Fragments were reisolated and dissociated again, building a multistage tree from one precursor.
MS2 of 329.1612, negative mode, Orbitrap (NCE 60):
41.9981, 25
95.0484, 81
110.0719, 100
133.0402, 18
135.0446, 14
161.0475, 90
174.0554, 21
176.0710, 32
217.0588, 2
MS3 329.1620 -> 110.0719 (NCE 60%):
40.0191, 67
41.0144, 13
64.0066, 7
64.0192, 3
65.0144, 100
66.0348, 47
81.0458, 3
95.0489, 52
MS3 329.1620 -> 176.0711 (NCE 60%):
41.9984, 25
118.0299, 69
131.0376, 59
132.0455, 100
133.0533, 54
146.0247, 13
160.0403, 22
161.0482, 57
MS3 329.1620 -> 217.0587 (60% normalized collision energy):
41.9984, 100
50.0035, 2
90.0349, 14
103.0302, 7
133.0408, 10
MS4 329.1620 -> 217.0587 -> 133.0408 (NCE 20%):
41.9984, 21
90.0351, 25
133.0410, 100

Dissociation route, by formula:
C17H21N4O3- -(C12H13NO3)-> C5H8N3-
C17H21N4O3- -(C7H11N3O)-> C10H10NO2-
Q: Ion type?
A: [M-H]-
Q: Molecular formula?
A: C17H22N4O3
Q: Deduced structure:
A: C1Cc2cc(OC)c(OC)cc2CN1C(=O)Nc1cc(C)nn1C
